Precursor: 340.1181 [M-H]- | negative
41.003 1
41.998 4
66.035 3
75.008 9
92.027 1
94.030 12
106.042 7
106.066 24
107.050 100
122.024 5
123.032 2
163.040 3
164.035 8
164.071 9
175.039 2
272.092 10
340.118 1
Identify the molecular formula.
C19H19NO5
What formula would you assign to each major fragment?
107.050 C7H7O-, 106.066 C7H8N-, 94.030 C5H4NO-
Can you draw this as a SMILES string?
Cc1ccccc1OCC(=O)NCC(O)(c1ccoc1)c1ccco1
Instrument:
Orbitrap ID-X, MSn scans merged into one pseudo-MS2
Collision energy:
NCE 20/30/40/60 merged
